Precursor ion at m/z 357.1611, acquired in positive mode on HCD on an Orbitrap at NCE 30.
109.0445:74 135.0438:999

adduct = [M+H]+
candidate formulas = C20H21FN2O3 (+0.6 ppm), C18H26FO4P (-4.1 ppm), C19H26ClFO3 (-4.6 ppm), C16H30Cl2O4 (+4.8 ppm); 35 CHNOPSFCl formulas within 5 ppm
formula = C20H21FN2O3
smiles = COc1ccccc1C(=O)NCC1CC(=O)N(Cc2ccc(F)cc2)C1
